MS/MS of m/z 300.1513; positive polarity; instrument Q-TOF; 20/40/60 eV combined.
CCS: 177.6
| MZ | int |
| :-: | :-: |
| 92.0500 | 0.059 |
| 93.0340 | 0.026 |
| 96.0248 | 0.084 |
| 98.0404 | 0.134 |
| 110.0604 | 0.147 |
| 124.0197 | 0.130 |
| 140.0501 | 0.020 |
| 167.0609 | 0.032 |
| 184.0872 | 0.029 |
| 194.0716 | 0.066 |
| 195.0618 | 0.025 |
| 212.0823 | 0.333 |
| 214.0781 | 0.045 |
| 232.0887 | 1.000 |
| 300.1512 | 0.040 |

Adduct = [M+H]+
Formula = C17H18FN3O
Groups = amide; aniline nitrogen; benzene ring; pyridine; aryl fluoride
Smiles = O=C(Nc1cccc(NC2CCCC2)c1)c1ccncc1F
